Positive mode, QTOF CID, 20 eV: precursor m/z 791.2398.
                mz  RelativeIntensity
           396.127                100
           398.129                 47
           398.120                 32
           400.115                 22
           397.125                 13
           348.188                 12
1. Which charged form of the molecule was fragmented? [2M+H]+
2. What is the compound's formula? C19H23Cl2N3O2
